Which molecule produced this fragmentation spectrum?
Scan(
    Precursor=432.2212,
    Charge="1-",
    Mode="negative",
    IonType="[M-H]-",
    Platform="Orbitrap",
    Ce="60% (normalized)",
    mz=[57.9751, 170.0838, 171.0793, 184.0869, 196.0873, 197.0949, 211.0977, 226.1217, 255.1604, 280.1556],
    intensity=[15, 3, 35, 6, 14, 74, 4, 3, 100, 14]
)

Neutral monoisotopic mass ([M-H]-): 432.2212 + 1.0073 = 433.2285 Da
Accurate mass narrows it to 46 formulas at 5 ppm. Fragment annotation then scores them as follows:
C22H29F2N5O2 -1.1 ppm, 94%
C25H28FN5O +1.6 ppm, 94%
C19H35F4NO3S +2.5 ppm, 94%
C25H31N5S -3.6 ppm, 100%
C28H27N5 +4.2 ppm, 94%
C25H31N5S explains m/z 57.9751 as CNS-, a fragment for which C28H27N5 has no subformula.
C25H31N5S accounts for the largest share of fragment intensity and is selected (-3.6 ppm, RDBE 13).
Interpreting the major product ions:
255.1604 C15H19N4-, loss of C10H11NS
226.1217 C13H14N4-, loss of C12H16NS
197.0949 C12H11N3-, loss of C13H19N2S
196.0873 C12H10N3-, loss of C13H20N2S
184.0869 C11H10N3-, loss of C14H20N2S
171.0793 C10H9N3-, loss of C15H21N2S
57.9751 CNS-, loss of C24H30N4
These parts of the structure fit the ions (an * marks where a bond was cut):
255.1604 *Nc1ccc2nc(N3CCN(C)CC3)cc(C)c2c1
So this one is 3-[4-METHYL-2-(4-METHYLPIPERAZIN-1-YL)QUINOLIN-6-YL]-1-[2-(3-METHYLPHENYL)ETHYL]THIOUREA, C25H31N5S, with SMILES C(=S)(NCCc1cccc(C)c1)Nc1ccc2nc(N3CCN(C)CC3)cc(C)c2c1.
